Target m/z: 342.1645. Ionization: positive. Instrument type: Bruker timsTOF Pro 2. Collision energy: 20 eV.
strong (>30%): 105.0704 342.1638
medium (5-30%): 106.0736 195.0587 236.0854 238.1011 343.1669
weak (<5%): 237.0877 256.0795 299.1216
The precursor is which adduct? [M+H]+
What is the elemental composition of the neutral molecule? C19H23N3OS
Peak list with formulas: 238.1011 C11H16N3OS+, 236.0854 C11H14N3OS+, 105.0704 C8H9+
Structural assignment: Cc1ccccc1CN1CCN(C(=O)c2csc(C3CC3)n2)CC1
